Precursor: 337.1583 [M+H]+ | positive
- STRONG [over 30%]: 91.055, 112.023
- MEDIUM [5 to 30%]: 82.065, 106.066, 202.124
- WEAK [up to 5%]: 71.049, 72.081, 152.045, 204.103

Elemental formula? C17H24N2O3S. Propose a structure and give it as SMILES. CN(C(=O)C1CCN(S(=O)(=O)Cc2ccccc2)CC1)C1CC1. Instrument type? Bruker timsTOF Pro 2. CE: 40 eV. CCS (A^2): 175.7.
